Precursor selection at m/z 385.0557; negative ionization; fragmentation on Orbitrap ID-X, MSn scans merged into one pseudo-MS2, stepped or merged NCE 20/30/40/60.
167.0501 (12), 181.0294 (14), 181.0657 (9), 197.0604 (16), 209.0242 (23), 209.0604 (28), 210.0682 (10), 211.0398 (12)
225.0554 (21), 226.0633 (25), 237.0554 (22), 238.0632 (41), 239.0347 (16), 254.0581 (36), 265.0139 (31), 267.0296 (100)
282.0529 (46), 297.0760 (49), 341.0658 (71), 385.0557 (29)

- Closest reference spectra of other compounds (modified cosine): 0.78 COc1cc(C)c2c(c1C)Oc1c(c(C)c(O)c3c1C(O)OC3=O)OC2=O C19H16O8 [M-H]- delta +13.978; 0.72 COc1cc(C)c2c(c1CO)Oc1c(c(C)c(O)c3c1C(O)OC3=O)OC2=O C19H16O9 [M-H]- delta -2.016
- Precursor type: [M-H]-
- exact_mass_neutral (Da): 386.0638
- Formula: C19H14O9
- Parent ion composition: C19H13O9-
- Which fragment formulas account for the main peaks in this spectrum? 341.0658 C18H13O7-; 297.0760 C17H13O5-; 282.0529 C16H10O5-; 267.0296 C15H7O5-; 254.0581 C15H10O4-; 238.0632 C15H10O3-; 237.0554 C15H9O3-
- Which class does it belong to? Organic oxygen compounds / Organooxygen compounds
- Biosynthetic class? Polyketides / Aromatic polyketides / Depsidones
- Structure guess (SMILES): COc1cc(C)c2c(c1C=O)Oc1c(c(C)c(O)c3c1C(O)OC3=O)OC2=O
- State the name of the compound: Stictic acid
